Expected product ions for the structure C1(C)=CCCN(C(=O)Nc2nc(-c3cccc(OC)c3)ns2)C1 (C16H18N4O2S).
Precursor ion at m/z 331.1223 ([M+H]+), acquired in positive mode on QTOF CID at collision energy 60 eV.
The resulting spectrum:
69.009 [4]
77.039 [28]
79.055 [94]
80.050 [6]
81.071 [94]
96.081 [4]
103.042 [22]
133.053 [100]
151.010 [3]
166.033 [21]
234.034 [3]
CCS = 181.0
